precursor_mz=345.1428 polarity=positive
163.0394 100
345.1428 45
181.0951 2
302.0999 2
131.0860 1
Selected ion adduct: [M+H]+. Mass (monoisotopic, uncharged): 344.1348. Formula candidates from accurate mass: C9H19F3N8OS (+0.2 ppm), C16H19F3N2O3 (+2.2 ppm), C9H25ClN8S2 (+6.7 ppm), C22H17FN2O (+8.8 ppm); 72 CHNOPSFCl formulas within 10 ppm. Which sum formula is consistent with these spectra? C16H19F3N2O3. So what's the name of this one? methyl 4-[4-(1,1,1-trifluoropropan-2-yl)piperazine-1-carbonyl]benzoate. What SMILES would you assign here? COC(=O)c1ccc(C(=O)N2CCN(C(C)C(F)(F)F)CC2)cc1. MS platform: Bruker timsTOF Pro 2. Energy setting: 20 eV. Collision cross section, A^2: 181.2.
